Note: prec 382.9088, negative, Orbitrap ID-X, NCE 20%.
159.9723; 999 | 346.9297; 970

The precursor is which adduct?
[M+Cl]-
Top-ranked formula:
C13H8Cl4N2O
Peak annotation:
159.9723 C6H4Cl2N-
What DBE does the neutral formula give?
9
